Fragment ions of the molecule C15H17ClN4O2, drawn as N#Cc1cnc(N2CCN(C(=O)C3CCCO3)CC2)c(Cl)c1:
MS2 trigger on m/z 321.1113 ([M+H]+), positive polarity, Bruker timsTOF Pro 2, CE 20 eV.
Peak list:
m/z | INTENSITY | label
:--- | :--- | :---
71.049 | 564 | C4H7O+
161.097 | 64 | 
162.100 | 83 | 
223.075 | 455 | C10H12ClN4+
293.116 | 97 | C14H18ClN4O+
321.111 | 999 | C15H18ClN4O2+
CCS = 176.0
